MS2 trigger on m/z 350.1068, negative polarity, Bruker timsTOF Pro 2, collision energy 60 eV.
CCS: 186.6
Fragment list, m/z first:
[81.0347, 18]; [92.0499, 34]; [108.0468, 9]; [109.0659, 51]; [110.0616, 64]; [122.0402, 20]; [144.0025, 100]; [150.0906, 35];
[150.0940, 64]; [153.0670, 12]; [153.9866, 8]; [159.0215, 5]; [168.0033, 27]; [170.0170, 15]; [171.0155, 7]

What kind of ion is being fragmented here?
[M-H]-
Neutral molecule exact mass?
351.1150
Formula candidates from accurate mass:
C9H23ClFN5O4S (-0.7 ppm), C17H19ClFN3O2 (-2.6 ppm), C10H24ClF2N5S2 (+3.1 ppm), C12H22ClF4N3S (-5.2 ppm), C21H21NS2 (+7.2 ppm); 80 CHNOPSFCl formulas within 10 ppm
Deduce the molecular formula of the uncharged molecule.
C17H19ClFN3O2
Functional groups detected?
imide; aniline nitrogen; urea; benzene ring; pyrrolidine; aryl fluoride; aryl chloride
Q: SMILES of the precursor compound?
O=C1NC2(CCCC2)C(=O)N1C1CCN(c2ccc(Cl)c(F)c2)C1
